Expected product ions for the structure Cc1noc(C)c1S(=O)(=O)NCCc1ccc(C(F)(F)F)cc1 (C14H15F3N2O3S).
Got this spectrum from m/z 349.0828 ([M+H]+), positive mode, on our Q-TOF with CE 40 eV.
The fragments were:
# Mass,RA,assignment
117.997,24,
133.046,4,
141.052,27,
153.052,27,
160.007,100,C5H6NO3S+
162.005,7,
173.058,6,C9H8F3+
189.033,7,
